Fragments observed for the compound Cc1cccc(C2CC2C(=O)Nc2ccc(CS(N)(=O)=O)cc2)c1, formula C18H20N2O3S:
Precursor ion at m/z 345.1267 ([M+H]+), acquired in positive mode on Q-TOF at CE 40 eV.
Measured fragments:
91.055=6.0;106.066=100.0;115.055=4.3;116.063=2.7;131.086=29.5;141.070=29.8;144.057=22.1;159.081=31.0
